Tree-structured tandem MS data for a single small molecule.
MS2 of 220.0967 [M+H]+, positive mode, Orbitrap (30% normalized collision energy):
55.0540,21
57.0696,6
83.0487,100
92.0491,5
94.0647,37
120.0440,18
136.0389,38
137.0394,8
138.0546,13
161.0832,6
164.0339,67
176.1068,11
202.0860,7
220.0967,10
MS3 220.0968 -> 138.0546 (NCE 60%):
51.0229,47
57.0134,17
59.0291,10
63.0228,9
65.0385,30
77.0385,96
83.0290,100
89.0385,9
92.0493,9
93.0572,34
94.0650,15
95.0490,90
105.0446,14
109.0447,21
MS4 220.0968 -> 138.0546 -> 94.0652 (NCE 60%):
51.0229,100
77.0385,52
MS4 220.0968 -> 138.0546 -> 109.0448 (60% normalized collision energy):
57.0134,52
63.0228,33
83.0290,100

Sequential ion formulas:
C12H14NO3+ -(C5H6O)-> C7H8NO2+ -(CO2)-> C6H8N+
- Neutral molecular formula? C12H13NO3
- Suggested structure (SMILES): CC1CC1C(=O)Nc1ccc(C(=O)O)cc1
